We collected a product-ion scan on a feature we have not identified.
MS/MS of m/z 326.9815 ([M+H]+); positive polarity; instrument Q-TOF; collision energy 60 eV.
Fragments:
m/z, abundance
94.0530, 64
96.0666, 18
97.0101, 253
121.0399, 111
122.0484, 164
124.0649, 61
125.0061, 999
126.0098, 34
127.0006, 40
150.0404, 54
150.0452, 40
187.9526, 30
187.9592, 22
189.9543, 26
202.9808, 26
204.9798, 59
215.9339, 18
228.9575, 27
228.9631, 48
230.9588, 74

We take [M+H]+, so the intact neutral weighs 326.9815 - 1.0073 = 325.9742 Da.
Elemental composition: C12H11BrN2O2S, +5.4 ppm, RDBE 8.
Which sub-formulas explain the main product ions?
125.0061 C6H5OS+, loss of C6H7BrN2O
122.0484 C6H6N2O+, loss of C6H6BrOS
121.0399 C6H5N2O+, loss of C6H7BrOS
97.0101 C5H5S+, loss of C7H7BrN2O2
94.0530 C5H6N2+, loss of C7H6BrO2S
Fragment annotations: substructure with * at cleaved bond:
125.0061 *C(=O)c1sccc1C
122.0484 *Nc1cc(*)c(=O)n(C)c1
121.0399 *Nc1cc(*)c(=O)n(C)c1
97.0101 *c1sccc1C
ID: Cc1ccsc1C(=O)Nc1cc(Br)c(=O)n(C)c1  FORMULA: C12H11BrN2O2S
